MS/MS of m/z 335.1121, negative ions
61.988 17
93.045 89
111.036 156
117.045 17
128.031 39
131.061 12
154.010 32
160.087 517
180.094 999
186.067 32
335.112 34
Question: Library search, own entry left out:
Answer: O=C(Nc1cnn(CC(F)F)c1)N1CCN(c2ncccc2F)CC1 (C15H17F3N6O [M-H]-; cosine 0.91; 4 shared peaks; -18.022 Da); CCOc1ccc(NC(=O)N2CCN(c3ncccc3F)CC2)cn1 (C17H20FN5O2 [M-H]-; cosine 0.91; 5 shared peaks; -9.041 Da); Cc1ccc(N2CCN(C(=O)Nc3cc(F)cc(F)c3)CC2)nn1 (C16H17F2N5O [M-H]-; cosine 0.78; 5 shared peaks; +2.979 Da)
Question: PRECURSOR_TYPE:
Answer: [M-H]-
Question: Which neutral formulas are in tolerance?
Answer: C12H20F4O6 (-0.7 ppm), C16H15F3N4O (-1.2 ppm), C21H20O2S (+2.9 ppm), C13H16F4N4O2 (-4.6 ppm); 35 CHNOPSFCl formulas within 5 ppm
Question: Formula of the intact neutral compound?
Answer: C16H15F3N4O
Question: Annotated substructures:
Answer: urea, benzene ring, pyridine, piperazine, aryl fluoride
Question: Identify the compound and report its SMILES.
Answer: O=C(Nc1cc(F)cc(F)c1)N1CCN(c2ncccc2F)CC1
Question: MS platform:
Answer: Orbitrap ID-X
Question: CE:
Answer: 30% (normalized)
